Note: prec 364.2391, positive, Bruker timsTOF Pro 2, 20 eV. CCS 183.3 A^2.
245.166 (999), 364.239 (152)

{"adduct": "[M+H]+", "candidate_formulas": "C10H28F3N9O2 (0.0 ppm), C15H31ClFN7 (+1.3 ppm), C23H29N3O (+2.1 ppm); 19 CHNOPSFCl formulas within 10 ppm", "formula": "C23H29N3O", "smiles": "C(c1cccc(C(=O)NC)c1)N1CCC(CN2CCc3ccccc32)CC1"}
